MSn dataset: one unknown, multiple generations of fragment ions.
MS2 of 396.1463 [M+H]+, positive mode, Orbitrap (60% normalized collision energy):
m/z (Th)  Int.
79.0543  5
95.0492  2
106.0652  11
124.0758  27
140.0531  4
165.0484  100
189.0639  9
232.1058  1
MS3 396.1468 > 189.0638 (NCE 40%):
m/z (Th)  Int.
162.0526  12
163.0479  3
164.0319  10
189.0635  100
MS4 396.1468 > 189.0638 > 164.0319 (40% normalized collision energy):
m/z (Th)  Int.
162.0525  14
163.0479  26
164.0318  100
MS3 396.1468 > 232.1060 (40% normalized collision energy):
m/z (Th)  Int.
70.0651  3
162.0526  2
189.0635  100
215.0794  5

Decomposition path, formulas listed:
C18H21F3N5S+ -(C10H13N3S)-> C8H8F3N2+
C18H21F3N5S+ -(C8H8N2S)-> C10H13F3N3+
FORMULA: C18H20F3N5S
SMILES: Cc1cc(C)nc(NC(=S)N2CCN(c3ccc(C(F)(F)F)cn3)CC2)c1
